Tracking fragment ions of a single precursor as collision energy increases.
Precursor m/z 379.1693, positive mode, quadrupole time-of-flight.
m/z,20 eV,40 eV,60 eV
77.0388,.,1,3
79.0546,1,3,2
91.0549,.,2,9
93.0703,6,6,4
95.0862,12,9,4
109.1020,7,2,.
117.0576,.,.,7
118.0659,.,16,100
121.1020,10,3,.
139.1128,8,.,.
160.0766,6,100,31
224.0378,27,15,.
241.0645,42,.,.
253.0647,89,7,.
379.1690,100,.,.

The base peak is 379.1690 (C19H27N2O4S+) when the collision energy is low and 118.0659 (C8H8N+) when it is high.
Adduct	[M+H]+
Fragments	224.0378 C10H10NO3S+, 160.0766 C10H10NO+, 118.0659 C8H8N+, 95.0862 C7H11+
Formula	C19H26N2O4S
Smiles	CC(=O)N1CCc2ccc(S(=O)(=O)N3CCC4(CCOCC4)C3C)cc21
